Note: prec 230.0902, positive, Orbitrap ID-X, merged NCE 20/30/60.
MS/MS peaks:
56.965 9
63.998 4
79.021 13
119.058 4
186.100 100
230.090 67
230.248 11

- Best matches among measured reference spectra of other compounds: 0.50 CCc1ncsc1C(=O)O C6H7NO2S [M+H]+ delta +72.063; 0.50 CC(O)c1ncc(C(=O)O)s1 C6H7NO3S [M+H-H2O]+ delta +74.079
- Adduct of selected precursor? [M+Na]+
- Computed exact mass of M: 207.1008
- Formula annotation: C10H13N3O2
- Fragmentation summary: 186.100 C9H13N3Na+
- Structure, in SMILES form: CN(C)c1cc(C(=O)O)nnc1C1CC1
